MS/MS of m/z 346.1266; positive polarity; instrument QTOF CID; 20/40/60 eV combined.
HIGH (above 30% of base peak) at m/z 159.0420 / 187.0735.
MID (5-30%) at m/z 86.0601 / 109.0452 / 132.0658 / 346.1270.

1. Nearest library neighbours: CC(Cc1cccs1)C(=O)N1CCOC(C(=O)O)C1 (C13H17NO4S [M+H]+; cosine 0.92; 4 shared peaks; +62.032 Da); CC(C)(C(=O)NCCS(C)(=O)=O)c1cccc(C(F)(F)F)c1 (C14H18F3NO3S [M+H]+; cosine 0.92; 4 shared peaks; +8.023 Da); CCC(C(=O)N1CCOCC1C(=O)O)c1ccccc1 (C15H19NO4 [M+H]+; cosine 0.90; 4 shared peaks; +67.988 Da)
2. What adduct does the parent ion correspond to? [M+H]+
3. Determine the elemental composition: C16H18F3NO4
4. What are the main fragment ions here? 187.0735 C10H10F3+; 132.0658 C5H10NO3+; 86.0601 C4H8NO+
5. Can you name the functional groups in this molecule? carboxylic acid; amide; benzene ring; morpholine; trifluoromethyl
6. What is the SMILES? CC(C)(C(=O)N1CCOC(C(=O)O)C1)c1cccc(C(F)(F)F)c1
